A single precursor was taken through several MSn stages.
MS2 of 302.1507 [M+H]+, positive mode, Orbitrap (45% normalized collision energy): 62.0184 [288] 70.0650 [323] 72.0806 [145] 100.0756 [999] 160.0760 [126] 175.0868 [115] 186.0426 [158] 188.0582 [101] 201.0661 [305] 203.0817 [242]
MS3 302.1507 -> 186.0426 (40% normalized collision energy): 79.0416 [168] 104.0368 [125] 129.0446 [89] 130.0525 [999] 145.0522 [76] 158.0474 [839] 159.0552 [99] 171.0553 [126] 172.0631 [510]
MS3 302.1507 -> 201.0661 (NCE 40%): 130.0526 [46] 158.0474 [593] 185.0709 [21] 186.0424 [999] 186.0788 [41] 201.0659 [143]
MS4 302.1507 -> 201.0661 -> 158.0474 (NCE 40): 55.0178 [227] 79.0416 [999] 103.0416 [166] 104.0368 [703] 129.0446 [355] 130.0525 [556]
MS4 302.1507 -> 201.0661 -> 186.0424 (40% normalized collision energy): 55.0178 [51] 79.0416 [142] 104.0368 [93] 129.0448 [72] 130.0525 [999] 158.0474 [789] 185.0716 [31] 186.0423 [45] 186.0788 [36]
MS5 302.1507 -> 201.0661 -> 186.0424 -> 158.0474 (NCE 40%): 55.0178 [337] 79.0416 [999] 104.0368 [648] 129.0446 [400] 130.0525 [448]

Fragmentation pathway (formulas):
C16H20N3O3+ -(C6H14NO)-> C10H6N2O2+
C16H20N3O3+ -(C5H11NO)-> C11H9N2O2+ -(C2H3O)-> C9H6N2O+
C16H20N3O3+ -(C5H11NO)-> C11H9N2O2+ -(CH3)-> C10H6N2O2+ -(CO)-> C9H6N2O+
Formula: C16H19N3O3
Smiles: COc1ccc(NC(=O)C2CN(C)CCO2)c2cccnc12
